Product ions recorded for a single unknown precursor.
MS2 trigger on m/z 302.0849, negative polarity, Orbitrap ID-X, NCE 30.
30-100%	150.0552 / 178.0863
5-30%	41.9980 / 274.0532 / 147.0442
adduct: [M-H]-
neutral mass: 303.0929
diagnostic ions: 41.9980 = cyanate
formula: C16H17NO3S
groups: amide, alcohol, benzene ring, thiophene
smiles: O=C(Cc1cccs1)NCC1(O)CCOc2ccccc21
